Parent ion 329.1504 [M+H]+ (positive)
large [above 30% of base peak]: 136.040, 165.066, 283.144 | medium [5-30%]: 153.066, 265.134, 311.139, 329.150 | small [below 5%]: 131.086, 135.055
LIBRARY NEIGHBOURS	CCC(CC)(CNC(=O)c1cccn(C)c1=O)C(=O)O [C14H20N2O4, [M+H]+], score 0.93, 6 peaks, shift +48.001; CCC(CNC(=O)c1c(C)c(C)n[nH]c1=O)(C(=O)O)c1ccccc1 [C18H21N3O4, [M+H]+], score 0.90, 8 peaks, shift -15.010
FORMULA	C18H20N2O4
PRECURSOR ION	C18H21N2O4+
FRAGMENTS	311.139 C18H19N2O3+, 283.144 C17H19N2O2+, 165.066 C8H9N2O2+, 153.066 C7H9N2O2+, 136.040 C7H6NO2+
SMILES	CCC(CNC(=O)c1cccn(C)c1=O)(C(=O)O)c1ccccc1
INSTRUMENT	Bruker timsTOF Pro 2
COLLISION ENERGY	20 eV
CCS	173.3
